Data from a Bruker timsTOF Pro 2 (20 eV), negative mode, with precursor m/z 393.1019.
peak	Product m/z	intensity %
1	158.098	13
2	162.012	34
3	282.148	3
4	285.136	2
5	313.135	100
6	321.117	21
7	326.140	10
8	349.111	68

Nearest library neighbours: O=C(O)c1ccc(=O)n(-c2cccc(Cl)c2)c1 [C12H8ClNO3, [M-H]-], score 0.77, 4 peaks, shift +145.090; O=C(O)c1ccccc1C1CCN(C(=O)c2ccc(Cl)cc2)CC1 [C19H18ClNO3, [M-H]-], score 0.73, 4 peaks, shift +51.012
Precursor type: [M-H]-
How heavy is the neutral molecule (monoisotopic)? 394.1084
Candidate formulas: C22H19ClN2O3 (+1.9 ppm), C18H12F2N8O (-2.6 ppm), C17H17ClF2N6O (-7.3 ppm), C12H22ClF3N4O3S (+9.8 ppm); 183 CHNOPSFCl formulas within 10 ppm
Molecular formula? C22H19ClN2O3
Degree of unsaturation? 14
Substructure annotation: carboxylic acid; amide; benzene ring; pyridine; piperidine; aryl chloride
Can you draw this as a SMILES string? O=C(c1cc(Cl)cc2cccnc12)N1CCC(C(=O)O)(c2ccccc2)CC1
